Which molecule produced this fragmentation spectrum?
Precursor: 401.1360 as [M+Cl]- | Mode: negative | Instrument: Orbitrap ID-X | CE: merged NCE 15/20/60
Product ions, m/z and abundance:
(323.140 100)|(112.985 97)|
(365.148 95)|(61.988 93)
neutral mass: 366.1667
formula: C18H21F3N4O
smiles: C(F)(F)(F)CN1CCCC(C(=O)NCc2ccccc2-n2cccn2)C1
